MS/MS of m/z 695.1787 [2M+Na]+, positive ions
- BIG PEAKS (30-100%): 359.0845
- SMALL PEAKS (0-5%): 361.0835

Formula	C16H17FN2O3S
Instrument	Bruker timsTOF Pro 2
Collision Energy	20 eV
Ccs	247.1
